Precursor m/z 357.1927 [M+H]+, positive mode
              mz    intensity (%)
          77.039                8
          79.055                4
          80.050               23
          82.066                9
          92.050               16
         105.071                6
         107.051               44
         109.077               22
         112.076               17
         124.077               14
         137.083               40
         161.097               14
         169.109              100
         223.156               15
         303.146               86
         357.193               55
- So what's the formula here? C19H24N4O3
- Compound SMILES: CC=CCOc1cccc(CC(=O)N2CC(OC)C(c3c[nH]nn3)C2)c1
- MS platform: Bruker timsTOF Pro 2
- Collision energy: stepped 20/40/60 eV
- Collision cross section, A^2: 192.8
